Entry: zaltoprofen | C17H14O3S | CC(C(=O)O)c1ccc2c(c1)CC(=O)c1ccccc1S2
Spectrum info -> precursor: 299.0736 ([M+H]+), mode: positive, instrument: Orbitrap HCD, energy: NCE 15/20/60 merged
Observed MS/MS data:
      Mass I(rel) [%]      label
   61.0103          3
   91.0537          9      C7H7+
  117.0696          3      C9H9+
  147.0259          4     C9H7S+
  165.0695          5     C13H9+
  184.0338          7    C12H8S+
  191.0855          7    C15H11+
  192.0929          6    C15H12+
  196.0343          3    C13H8S+
  197.0417         19    C13H9S+
  210.0495         11   C14H10S+
  223.0573         39   C15H11S+
  224.0652          8   C15H12S+
  225.0731         25   C15H13S+
  253.0677        100  C16H13OS+
  299.0738         15 C17H15O3S+
